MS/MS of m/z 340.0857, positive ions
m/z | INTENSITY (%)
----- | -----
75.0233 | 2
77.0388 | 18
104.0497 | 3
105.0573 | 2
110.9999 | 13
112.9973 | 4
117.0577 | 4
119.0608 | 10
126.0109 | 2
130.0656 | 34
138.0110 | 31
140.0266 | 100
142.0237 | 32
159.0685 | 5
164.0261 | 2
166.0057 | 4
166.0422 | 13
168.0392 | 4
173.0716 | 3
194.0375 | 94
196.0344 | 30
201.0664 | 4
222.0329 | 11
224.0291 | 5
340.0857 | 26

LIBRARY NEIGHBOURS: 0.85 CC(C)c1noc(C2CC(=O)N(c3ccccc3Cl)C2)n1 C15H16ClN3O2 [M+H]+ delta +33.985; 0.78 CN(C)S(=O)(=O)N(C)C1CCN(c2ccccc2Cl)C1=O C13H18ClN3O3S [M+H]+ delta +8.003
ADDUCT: [M+H]+
NEUTRAL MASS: 339.0775
CANDIDATE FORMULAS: C18H14ClN3O2 (+2.9 ppm), C8H12ClF2N9O2 (+4.0 ppm), C13H11F6N3O (-6.5 ppm); 90 CHNOPSFCl formulas within 10 ppm
FORMULA: C18H14ClN3O2
PRECURSOR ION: C18H15ClN3O2+
DIAGNOSTIC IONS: 77.0388 = phenyl
SMILES: c1cccc(Cl)c1N1CC(c2nc(-c3ccccc3)no2)CC1=O
NAME: 1-(2-chlorophenyl)-4-(3-phenyl-1,2,4-oxadiazol-5-yl)pyrrolidin-2-one
INSTRUMENT: Bruker timsTOF Pro 2
COLLISION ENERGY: 20/40/60 eV combined
CCS: 179.7
